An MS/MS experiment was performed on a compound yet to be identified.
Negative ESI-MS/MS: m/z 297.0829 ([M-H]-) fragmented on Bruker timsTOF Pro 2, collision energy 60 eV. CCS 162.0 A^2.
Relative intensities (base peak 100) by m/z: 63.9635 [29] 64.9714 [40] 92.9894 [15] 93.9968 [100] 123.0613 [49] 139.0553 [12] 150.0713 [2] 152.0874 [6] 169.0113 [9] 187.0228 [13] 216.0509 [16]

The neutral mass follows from [M-H]- as 297.0829 + 1.0073 = 298.0902 Da.
Taking C12H15FN4O2S from the 45 candidates at 10 ppm (+0.7 ppm error, RDBE 7).
With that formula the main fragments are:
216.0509 C9H11FNO2S-, loss of C3H3N3
123.0613 C8H8F-, loss of C4H6N4O2S
93.9968 CH4NO2S-, loss of C11H10FN3
64.9714 HO2S-, loss of C12H13FN4
63.9635 O2S-, loss of C12H14FN4
Structural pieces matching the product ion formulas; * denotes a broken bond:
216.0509 *N(C)S(=O)(=O)c1cc(C)c(F)c(C)c1
123.0613 *c1cc(C)c(F)c(C)c1
93.9968 *N(C)S(*)(=O)=O
This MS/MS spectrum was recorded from Cc1cc(S(=O)(=O)N(C)Cc2nnc[nH]2)cc(C)c1F, which has the formula C12H15FN4O2S.
